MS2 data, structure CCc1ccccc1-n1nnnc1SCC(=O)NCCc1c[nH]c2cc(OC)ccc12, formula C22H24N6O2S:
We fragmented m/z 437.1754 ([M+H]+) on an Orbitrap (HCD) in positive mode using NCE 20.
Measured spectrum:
147.0914 3 C9H11N2+
160.0754 7 C10H10NO+
173.0833 10
174.0907 37 C11H12NO+
192.0474 80
202.0859 4 C12H12NO2+
204.0474 6
219.0584 5 C11H11N2OS+
220.0424 3
221.0740 18 C11H13N2OS+
229.0969 8 C13H13N2O2+
230.1046 100
234.0581 6 C12H12NO2S+
245.0739 3 C13H13N2OS+
246.0580 7 C13H12NO2S+
263.0844 24 C13H15N2O2S+
